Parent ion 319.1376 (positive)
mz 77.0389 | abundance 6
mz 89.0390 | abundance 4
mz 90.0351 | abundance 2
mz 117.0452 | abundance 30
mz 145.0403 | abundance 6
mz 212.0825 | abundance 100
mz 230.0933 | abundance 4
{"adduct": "[M+H]+", "candidate_formulas": "C9H23ClN4O6 (-0.9 ppm), C8H23FN6O2S2 (-1.5 ppm), C16H16F2N4O (+3.5 ppm), C17H25Cl2F (-4.4 ppm), C13H20F2N4OS (-7.1 ppm); 46 CHNOPSFCl formulas within 10 ppm", "formula": "C16H16F2N4O", "precursor_ion": "C16H17F2N4O+", "diagnostic_ions": "77.0389 = phenyl", "groups": "amide, benzene ring", "smiles": "c1ccccc1-n1nc(C(=O)NC2(C(F)F)CC2)nc1C1CC1", "name": "5-cyclopropyl-N-[1-(difluoromethyl)cyclopropyl]-1-phenyl-1H-1,2,4-triazole-3-carboxamide", "instrument": "Bruker timsTOF Pro 2", "collision_energy": "40 eV", "ccs": "179.5"}
